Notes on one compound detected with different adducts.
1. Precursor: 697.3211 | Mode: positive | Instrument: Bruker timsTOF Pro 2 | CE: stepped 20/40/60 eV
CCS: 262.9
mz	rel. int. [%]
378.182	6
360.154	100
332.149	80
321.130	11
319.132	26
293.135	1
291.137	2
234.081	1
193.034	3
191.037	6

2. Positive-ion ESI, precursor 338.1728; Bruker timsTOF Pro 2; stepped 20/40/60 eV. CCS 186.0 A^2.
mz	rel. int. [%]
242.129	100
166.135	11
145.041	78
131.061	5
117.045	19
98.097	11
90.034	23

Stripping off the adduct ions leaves 337.1659 from 697.3211 as [2M+Na]+; 337.1655 from 338.1728 as [M+H]+.
1. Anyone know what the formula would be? C17H19N7O
2. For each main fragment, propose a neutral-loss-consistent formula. from the [2M+Na]+ precursor, 360.154 C17H19N7NaO+, 319.132 C17H15N6O+
3. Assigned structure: O=C(c1ccc(-n2cnnn2)cc1)N1CCCCC1Cn1cccn1
